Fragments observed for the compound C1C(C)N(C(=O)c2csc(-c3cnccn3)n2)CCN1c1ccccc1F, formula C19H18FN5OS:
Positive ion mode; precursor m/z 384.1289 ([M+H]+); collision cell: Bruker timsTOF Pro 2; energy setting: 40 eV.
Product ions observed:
ProductMz: 152.0879, 162.0131, 189.0234, 190.0074, 208.0181, 233.0495, 273.0809, 327.0721
height: 0.028, 0.106, 0.247, 1.000, 0.031, 0.314, 0.047, 0.097
